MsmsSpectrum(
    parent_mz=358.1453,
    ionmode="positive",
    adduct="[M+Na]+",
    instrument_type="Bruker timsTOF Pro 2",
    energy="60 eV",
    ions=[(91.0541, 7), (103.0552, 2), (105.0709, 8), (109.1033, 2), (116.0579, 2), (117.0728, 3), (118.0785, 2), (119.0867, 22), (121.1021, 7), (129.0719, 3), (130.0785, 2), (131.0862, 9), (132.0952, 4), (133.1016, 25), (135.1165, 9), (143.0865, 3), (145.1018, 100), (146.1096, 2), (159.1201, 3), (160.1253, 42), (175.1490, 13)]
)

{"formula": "C18H25NO3S", "smiles": "Cc1cc(CS(=O)(=O)Cc2c(C)cc(C(C)(C)C)cc2C)no1"}
